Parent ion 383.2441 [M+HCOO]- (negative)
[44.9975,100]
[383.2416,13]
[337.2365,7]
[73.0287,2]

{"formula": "C20H34O4", "precursor_ion": "C21H35O6-", "rdbe": "4", "groups": "ketone, alcohol", "smiles": "CC1=CC(=O)C2C(C)(C)CCCC2(C)C1CCC(C)(O)C(O)CO", "instrument": "Orbitrap ID-X", "collision_energy": "merged NCE 15/20/60"}
